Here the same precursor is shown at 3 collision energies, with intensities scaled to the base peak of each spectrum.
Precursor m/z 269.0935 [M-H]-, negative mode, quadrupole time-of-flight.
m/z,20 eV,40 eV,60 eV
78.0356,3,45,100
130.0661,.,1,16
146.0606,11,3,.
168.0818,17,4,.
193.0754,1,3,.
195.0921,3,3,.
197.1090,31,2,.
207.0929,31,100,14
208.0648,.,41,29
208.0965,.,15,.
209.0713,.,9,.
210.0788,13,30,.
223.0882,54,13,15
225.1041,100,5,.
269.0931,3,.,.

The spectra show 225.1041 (C14H13N2O-) as the strongest signal at low energy, with 78.0356 (C5H4N-) taking its place at high energy.
1. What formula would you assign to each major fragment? 225.1041 C14H13N2O-, 223.0882 C14H11N2O-, 210.0788 C13H10N2O-, 208.0648 C13H8N2O-, 207.0929 C14H11N2-, 197.1090 C13H13N2-, 146.0606 C9H8NO-, 130.0661 C9H8N-
2. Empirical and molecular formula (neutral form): C15H14N2O3
3. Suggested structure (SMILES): Cc1ccc(N(C)C(=O)c2cccnc2)c(C(=O)O)c1
